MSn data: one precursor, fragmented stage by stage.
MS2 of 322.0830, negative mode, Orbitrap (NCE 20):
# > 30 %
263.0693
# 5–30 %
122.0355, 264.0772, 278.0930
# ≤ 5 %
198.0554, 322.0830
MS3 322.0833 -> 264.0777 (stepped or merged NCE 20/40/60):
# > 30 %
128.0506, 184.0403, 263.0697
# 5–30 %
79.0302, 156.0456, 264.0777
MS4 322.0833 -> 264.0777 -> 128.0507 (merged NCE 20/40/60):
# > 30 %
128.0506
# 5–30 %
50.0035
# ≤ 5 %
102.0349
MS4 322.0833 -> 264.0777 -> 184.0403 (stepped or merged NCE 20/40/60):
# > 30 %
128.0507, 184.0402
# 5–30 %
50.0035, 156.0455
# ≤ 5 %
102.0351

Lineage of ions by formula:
C17H12N3O4- -(C2H2O2)-> C15H10N3O2- -(C6H4N2O2)-> C9H6N-
C17H12N3O4- -(C2H2O2)-> C15H10N3O2- -(C4H4N2)-> C11H6NO2-
- Which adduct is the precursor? [M-H]-
- Which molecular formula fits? C17H13N3O4
- Which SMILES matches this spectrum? O=C(O)COc1ccc(NC(=O)c2ccnnc2)c2ccccc12
